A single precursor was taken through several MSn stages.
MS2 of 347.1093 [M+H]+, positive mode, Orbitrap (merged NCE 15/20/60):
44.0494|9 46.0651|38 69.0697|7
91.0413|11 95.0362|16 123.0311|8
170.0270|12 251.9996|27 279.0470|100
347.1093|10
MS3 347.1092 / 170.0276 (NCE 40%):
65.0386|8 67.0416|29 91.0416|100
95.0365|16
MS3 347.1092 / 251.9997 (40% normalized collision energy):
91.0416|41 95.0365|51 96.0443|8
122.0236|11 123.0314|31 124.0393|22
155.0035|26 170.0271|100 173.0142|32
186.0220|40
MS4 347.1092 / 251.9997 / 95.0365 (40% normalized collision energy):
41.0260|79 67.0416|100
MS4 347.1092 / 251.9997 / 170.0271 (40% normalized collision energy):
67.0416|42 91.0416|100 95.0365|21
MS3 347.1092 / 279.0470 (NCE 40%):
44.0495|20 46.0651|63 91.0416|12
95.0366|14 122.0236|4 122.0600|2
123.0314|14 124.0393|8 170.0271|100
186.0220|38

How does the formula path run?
C14H23N2O4S2+, minus C7H15NO2S gives C7H8NO2S+
C14H23N2O4S2+, minus C5H8 gives C9H15N2O4S2+
1. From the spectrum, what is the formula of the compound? C14H22N2O4S2
2. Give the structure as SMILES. CN(C)S(=O)(=O)c1cc(S(C)(=O)=O)ccc1NCC1CCC1
